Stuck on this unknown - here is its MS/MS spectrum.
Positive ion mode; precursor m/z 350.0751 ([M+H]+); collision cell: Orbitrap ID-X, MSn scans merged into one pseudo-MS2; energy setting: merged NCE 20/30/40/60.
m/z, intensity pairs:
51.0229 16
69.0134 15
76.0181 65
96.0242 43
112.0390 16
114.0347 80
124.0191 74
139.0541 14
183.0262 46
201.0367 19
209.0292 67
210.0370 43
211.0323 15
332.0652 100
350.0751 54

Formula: C19H12FN3OS
Smiles: c1cnc(F)cc1C(=O)Nc1ccccc1-c1nc2ccccc2s1
